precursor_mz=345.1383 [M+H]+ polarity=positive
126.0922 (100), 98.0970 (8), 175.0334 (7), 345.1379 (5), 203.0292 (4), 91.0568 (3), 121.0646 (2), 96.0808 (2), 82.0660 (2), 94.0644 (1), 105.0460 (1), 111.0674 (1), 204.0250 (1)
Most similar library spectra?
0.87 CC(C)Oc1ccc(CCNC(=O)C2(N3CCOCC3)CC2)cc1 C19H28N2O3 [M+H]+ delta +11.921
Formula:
C17H20N4O2S
Give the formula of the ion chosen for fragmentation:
C17H21N4O2S+
In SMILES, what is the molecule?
O=C(Cc1csc(-c2ccccn2)n1)NC1CC1N1CCOCC1
Best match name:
rac-N-[(1R,2S)-2-(morpholin-4-yl)cyclopropyl]-2-[2-(pyridin-2-yl)-1,3-thiazol-4-yl]acetamide
Instrument:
Bruker timsTOF Pro 2
Which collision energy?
stepped 20/40/60 eV
CCS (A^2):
181.4
